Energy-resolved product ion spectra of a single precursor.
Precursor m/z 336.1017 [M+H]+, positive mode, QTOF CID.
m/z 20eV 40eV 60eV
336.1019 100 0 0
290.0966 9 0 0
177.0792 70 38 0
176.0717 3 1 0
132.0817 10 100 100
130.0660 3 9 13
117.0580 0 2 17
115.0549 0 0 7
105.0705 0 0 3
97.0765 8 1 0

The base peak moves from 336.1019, C15H18N3O4S+, at the lowest energy to 132.0817, C9H10N+, at the highest.
{"fragments": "177.0792 C10H11NO2+, 132.0817 C9H10N+, 130.0660 C9H8N+, 117.0580 C8H7N+", "formula": "C15H17N3O4S", "smiles": "Cc1nc(S(=O)(=O)N2CCC(C(=O)O)c3ccccc32)cn1C"}
